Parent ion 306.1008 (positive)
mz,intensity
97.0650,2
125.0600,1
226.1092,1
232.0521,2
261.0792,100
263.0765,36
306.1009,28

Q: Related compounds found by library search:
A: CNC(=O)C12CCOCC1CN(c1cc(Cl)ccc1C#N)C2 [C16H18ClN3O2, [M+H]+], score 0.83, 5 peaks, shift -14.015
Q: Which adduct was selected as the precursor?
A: [M+H]+
Q: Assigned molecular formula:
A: C15H16ClN3O2
Q: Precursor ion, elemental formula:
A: C15H17ClN3O2+
Q: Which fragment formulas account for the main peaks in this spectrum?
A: 261.0792 C14H14ClN2O+
Q: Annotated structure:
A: N#Cc1ccc(Cl)cc1N1CC2COCCC2(C(N)=O)C1
Q: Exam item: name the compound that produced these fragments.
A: (3aR,7aR)-2-(5-chloro-2-cyanophenyl)-octahydropyrano[3,4-c]pyrrole-7a-carboxamide
Q: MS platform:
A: Bruker timsTOF Pro 2
Q: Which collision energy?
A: 20 eV
Q: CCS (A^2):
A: 166.4
